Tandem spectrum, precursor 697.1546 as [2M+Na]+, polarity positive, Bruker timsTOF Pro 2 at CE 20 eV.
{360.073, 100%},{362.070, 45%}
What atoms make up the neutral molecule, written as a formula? C15H16ClN3O4
